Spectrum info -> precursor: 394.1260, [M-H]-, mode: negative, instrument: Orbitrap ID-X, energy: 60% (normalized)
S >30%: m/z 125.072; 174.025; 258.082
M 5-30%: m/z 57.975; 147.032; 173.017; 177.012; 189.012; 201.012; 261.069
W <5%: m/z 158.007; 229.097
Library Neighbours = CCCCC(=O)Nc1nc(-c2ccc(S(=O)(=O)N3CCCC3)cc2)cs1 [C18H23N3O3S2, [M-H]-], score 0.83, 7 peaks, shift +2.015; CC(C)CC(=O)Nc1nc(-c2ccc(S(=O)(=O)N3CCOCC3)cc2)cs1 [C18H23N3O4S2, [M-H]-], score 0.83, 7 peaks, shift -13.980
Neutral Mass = 395.1337
Candidate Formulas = C18H25N3O3S2 (-1.2 ppm), C12H24F3N3O6S (-1.3 ppm), C16H25ClF2N3O2P (-2.1 ppm), C18H28ClF2NS2 (+3.3 ppm), C21H19ClFN5 (+5.0 ppm); 65 CHNOPSFCl formulas within 5 ppm
Formula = C18H25N3O3S2
Fragments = 258.082 C14H14N2OS-; 201.012 C10H5N2OS-; 173.017 C9H5N2S-; 57.975 CNS-
Smiles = CCC(C)C(=O)Nc1nc(-c2ccc(S(=O)(=O)N(CC)CC)cc2)cs1
Name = FASN-IN-1
